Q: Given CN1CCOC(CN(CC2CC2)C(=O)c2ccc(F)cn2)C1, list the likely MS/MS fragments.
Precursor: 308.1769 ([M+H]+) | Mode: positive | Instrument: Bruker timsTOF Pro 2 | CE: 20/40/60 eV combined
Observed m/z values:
Tall, over 30%: 114.092 [C6H12NO+] / 254.130 [C12H17FN3O2+] / 308.177 [C16H23FN3O2+]. Medium, 5 to 30%: 88.076 [C4H10NO+] / 96.025 [C5H3FN+] / 112.076 [C6H10NO+] / 124.020 [C6H3FNO+] / 168.138 [C10H18NO+].
